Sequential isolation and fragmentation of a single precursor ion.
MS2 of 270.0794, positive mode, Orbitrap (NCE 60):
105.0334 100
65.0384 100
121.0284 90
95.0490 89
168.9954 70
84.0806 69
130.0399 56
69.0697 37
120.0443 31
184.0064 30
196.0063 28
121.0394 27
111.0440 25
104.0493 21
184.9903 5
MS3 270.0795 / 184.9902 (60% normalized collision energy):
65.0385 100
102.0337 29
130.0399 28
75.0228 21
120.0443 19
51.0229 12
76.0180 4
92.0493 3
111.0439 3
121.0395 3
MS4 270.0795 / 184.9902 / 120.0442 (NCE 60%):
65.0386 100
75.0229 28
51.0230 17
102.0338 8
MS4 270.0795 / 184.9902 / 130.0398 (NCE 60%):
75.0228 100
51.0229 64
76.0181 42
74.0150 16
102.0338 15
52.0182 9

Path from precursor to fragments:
C12H16NO4S+, minus C5H11N gives C7H5O4S+
{"adduct": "[M+H]+", "formula": "C12H15NO4S", "smiles": "O=C(O)c1ccccc1S(=O)(=O)N1CCCCC1"}
